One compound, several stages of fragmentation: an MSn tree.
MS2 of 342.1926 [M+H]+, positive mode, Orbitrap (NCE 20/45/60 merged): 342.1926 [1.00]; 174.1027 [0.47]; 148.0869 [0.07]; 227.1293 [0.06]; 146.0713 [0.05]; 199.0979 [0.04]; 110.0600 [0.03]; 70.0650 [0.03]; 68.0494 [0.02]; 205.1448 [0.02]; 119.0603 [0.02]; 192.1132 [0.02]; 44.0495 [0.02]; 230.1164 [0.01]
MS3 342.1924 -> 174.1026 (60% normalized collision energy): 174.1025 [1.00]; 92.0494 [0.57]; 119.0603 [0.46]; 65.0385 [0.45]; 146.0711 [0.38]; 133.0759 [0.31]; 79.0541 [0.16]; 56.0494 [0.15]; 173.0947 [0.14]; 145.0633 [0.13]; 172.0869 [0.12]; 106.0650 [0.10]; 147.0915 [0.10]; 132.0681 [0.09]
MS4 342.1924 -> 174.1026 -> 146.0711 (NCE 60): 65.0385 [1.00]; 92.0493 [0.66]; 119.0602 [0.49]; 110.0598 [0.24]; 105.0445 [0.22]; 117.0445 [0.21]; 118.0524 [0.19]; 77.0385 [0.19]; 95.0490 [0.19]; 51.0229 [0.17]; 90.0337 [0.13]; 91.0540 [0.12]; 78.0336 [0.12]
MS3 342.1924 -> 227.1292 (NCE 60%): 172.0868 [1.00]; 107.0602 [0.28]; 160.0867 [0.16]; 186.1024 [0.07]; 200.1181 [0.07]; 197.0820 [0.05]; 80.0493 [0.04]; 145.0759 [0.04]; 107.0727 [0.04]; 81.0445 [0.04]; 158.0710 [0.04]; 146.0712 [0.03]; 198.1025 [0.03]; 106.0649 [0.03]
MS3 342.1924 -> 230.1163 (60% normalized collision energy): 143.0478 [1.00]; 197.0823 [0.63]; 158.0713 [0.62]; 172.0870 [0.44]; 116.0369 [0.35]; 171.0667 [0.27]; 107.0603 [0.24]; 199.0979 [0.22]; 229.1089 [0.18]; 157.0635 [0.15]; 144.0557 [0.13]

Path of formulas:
C18H24N5O2+ -(C8H12N2O2)-> C10H12N3+ -(C2H4)-> C8H8N3+
C18H24N5O2+ -(C5H9NO2)-> C13H15N4+
C18H24N5O2+ -(C6H10NO)-> C12H14N4O+
- Write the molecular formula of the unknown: C18H23N5O2
- Any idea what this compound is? N-(1-{5H,6H,7H-cyclopenta[c]pyridazin-3-yl}azetidin-3-yl)-2-(3,5-dimethyl-1,2-oxazol-4-yl)-N-methylacetamide
- Which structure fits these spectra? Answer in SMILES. c12cc(N3CC(N(C)C(=O)Cc4c(C)noc4C)C3)nnc1CCC2
